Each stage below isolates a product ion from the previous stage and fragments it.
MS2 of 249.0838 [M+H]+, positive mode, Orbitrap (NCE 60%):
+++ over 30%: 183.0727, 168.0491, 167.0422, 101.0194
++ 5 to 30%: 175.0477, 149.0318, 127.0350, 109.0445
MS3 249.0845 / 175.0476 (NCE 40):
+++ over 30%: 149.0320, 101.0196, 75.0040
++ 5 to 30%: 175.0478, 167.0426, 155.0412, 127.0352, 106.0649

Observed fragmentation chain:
C10H12F3N2O2+, minus C3H6O2 gives C7H6F3N2+
{"formula": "C10H11F3N2O2", "smiles": "FC(F)(F)c1cc(C2CC2)n(C(C)C(=O)O)n1"}
